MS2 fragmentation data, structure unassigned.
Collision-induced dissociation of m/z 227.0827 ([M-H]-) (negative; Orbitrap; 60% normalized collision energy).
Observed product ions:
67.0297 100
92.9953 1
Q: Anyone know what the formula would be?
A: C13H12N2O2
Q: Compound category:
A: Cinnamic acids and derivatives / Cinnamic acids
Q: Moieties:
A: carboxylic acid, benzene ring, imidazole
Q: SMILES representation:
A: O=C(O)C=Cc1ccc(Cn2ccnc2)cc1
Q: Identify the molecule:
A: ozagrel
